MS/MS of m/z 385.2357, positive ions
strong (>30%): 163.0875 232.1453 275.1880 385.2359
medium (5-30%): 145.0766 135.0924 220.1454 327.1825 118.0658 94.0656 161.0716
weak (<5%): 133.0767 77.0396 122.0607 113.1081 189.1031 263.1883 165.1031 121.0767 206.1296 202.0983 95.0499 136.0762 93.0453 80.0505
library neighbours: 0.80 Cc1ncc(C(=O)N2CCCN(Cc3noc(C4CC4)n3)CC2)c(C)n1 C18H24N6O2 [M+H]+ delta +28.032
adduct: [M+H]+
formula: C20H28N6O2
fragments: 275.1880 C15H23N4O+, 232.1453 C13H18N3O+, 220.1454 C12H18N3O+, 163.0875 C9H11N2O+, 145.0766 C9H9N2+, 135.0924 C8H11N2+, 118.0658 C8H8N+, 94.0656 C6H8N+
rdbe: 10
smiles: Cc1ncc(C(=O)N2CCCN(Cc3noc(C4CC4)n3)CC2)c(C(C)C)n1
name: 1-[(5-cyclopropyl-1,2,4-oxadiazol-3-yl)methyl]-4-[2-methyl-4-(propan-2-yl)pyrimidine-5-carbonyl]-1,4-diazepane
instrument: Bruker timsTOF Pro 2
collision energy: 20/40/60 eV combined
ccs: 195.1
